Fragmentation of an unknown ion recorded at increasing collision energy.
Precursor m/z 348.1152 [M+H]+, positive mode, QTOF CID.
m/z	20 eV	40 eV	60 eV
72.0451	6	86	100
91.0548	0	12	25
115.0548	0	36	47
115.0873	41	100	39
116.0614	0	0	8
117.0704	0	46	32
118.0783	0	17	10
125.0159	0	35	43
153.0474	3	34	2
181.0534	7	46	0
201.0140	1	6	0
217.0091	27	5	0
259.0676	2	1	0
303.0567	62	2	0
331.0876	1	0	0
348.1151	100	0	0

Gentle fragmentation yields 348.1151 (C14H23ClN3O3S+) as the main ion, while stronger fragmentation makes 72.0451 (C3H6NO+) the main ion.
Fragments	303.0567 C12H16ClN2O3S+, 217.0091 C9H10ClO2S+, 125.0159 C7H6Cl+, 118.0783 C9H10+, 117.0704 C9H9+, 115.0873 C5H11N2O+, 115.0548 C9H7+, 91.0548 C7H7+
Formula	C14H22ClN3O3S
Smiles	CC(C)c1ccc(Cl)c(S(=O)(=O)NCCNC(=O)N(C)C)c1
